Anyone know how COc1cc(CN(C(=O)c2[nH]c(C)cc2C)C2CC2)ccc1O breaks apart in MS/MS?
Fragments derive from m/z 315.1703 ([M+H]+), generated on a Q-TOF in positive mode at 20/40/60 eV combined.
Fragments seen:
(94.042 16) C6H6O+; (94.066 2) C6H8N+; (122.037 20) C7H6O2+; (122.061 44) C7H8NO+; (137.061 100) C8H9O2+; (179.119 6) C10H15N2O+
Collision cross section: 246.3
